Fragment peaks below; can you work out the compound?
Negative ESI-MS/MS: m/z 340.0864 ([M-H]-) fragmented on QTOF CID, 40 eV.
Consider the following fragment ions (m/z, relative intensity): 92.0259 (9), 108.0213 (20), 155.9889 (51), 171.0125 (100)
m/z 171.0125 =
C7H7O3S-
Name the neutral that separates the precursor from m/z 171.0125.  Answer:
C8H11NO3
Assigned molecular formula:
C15H19NO6S
Substructure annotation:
carboxylic acid; amide; benzene ring; pyrrolidine
Assigned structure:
C1CN(C(=O)CCOc2ccc(S(C)(=O)=O)cc2)CC1C(=O)O
Common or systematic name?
1-[3-(4-methanesulfonylphenoxy)propanoyl]pyrrolidine-3-carboxylic acid
